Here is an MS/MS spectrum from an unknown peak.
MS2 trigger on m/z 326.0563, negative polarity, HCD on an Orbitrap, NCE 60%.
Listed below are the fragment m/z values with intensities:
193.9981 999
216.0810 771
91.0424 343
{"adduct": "[M-H]-", "neutral_mass": "327.0638", "fragments": "193.9981 C7H4ClF3N-; 91.0424 C6H5N-", "formula": "C16H13ClF3NO", "rdbe": "9", "smiles": "O=C(CCc1ccccc1)Nc1cc(C(F)(F)F)ccc1Cl"}
